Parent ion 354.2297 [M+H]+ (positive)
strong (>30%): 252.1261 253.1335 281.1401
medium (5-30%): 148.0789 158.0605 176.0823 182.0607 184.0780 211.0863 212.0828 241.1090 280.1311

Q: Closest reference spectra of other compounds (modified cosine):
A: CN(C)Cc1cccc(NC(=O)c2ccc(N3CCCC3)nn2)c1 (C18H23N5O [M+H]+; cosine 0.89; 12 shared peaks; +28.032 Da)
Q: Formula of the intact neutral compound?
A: C20H27N5O
Q: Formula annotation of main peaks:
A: 281.1401 C16H17N4O+, 280.1311 C16H16N4O+, 252.1261 C14H14N5+, 241.1090 C13H13N4O+, 212.0828 C12H10N3O+, 176.0823 C9H10N3O+, 158.0605 C10H8NO+
Q: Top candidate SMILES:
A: CCN(CC)Cc1cccc(NC(=O)c2ccc(N3CCCC3)nn2)c1
Q: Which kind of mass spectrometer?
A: Bruker timsTOF Pro 2
Q: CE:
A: 40 eV
Q: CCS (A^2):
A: 198.4
